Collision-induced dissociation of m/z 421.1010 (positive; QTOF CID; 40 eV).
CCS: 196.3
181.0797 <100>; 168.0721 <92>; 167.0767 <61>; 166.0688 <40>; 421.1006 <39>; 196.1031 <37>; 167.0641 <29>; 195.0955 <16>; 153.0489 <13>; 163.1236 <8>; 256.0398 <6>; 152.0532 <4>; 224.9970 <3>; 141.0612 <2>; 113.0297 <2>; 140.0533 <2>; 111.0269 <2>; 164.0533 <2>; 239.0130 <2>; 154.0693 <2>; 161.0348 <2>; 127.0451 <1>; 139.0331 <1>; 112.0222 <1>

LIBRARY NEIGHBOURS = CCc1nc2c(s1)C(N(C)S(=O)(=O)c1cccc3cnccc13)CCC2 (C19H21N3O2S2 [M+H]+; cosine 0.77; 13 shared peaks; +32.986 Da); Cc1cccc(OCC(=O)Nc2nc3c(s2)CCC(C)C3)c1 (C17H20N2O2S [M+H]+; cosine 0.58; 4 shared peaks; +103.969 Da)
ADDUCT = [M+H]+
FORMULA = C18H20N4O4S2
PRECURSOR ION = C18H21N4O4S2+
SMILES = CCc1nc2c(s1)C(N(C)S(=O)(=O)c1ccc3[nH]c(=O)[nH]c(=O)c3c1)CCC2
